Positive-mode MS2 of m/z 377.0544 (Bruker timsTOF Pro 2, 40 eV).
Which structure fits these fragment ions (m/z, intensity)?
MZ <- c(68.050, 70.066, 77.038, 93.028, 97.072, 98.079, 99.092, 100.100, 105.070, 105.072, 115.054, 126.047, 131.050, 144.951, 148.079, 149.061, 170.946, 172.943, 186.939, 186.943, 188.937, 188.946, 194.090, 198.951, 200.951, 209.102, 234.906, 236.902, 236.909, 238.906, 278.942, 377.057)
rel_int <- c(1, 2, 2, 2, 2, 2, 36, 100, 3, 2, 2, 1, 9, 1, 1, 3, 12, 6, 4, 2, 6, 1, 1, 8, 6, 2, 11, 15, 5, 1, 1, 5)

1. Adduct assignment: [M+H]+
2. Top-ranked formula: C14H21BrN2O3S
3. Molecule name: 1-(4-bromo-3-propoxybenzenesulfonyl)-4-methylpiperazine
4. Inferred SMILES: CCCOc1cc(S(=O)(=O)N2CCN(C)CC2)ccc1Br
